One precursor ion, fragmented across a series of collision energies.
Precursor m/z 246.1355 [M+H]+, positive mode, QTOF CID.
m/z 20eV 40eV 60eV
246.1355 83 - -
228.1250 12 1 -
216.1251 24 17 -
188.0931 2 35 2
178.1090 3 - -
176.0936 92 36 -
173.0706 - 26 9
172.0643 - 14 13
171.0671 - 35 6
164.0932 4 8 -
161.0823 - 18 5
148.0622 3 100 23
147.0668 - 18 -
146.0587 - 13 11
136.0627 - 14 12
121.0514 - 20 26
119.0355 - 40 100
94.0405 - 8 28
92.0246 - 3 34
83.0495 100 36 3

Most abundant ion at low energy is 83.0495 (C5H7O+); at high energy it is 119.0355 (C5H3N4+).
Q: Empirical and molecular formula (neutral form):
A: C12H15N5O
Q: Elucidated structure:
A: CCn1cnc2c(NC3C4COCC43)ncnc21
